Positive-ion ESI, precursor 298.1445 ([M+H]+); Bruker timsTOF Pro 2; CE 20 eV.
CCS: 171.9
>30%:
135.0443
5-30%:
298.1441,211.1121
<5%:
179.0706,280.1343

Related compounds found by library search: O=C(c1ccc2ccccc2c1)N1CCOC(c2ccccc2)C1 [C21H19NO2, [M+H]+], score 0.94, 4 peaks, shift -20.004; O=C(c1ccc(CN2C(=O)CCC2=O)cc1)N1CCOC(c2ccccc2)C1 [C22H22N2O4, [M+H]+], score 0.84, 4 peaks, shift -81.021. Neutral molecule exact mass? 297.1365. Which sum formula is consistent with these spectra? C18H19NO3. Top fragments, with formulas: 135.0443 C8H7O2+. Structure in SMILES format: O=C(c1ccc(OC)cc1)N1CCOC(c2ccccc2)C1.
